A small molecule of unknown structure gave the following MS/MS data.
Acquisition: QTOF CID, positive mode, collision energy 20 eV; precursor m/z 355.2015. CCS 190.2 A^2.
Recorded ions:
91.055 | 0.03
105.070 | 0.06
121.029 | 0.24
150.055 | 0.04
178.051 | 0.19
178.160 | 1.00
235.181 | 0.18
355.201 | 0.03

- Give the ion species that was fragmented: [M+H]+
- Proposed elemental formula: C21H26N2O3
- Write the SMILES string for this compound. CC(C)C(CNC(=O)CNC(=O)c1ccc(O)cc1)Cc1ccccc1
